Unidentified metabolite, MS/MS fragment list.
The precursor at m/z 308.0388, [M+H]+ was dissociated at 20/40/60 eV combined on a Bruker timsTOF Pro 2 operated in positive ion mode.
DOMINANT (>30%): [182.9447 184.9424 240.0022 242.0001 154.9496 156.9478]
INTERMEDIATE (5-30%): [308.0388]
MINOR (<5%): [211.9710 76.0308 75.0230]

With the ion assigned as [M+H]+, the free molecule has mass 308.0388 - 1.0073 = 307.0315.
Elemental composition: C13H14BrN3O, -1.6 ppm, RDBE 8.
With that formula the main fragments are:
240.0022 C10H11BrNO+, loss of C3H4N2
182.9447 C7H4BrO+, loss of C6H11N3
154.9496 C6H4Br+, loss of C7H11N3O
Identity: 2-bromo-N-[3-(1H-imidazol-1-yl)propyl]benzamide, C13H14BrN3O, structure O=C(NCCCn1ccnc1)c1ccccc1Br.
